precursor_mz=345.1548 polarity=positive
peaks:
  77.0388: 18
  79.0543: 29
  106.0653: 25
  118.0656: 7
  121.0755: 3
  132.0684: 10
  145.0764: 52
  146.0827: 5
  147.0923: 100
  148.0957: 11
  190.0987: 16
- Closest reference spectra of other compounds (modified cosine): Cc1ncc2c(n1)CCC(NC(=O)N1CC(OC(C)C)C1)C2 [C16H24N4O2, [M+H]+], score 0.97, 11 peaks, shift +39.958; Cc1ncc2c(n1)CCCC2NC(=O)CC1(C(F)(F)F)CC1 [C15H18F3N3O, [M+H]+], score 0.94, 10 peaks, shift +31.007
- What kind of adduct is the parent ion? [M+H]+
- Monoisotopic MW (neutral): 344.1460
- Formula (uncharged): C15H19F3N4O2
- functional_groups: methoxy, urea, pyrimidine, trifluoromethyl
- Structure, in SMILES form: COC1(C(F)(F)F)CN(C(=O)NC2CCc3nc(C)ncc3C2)C1
- MS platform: Bruker timsTOF Pro 2
- CE: 60 eV
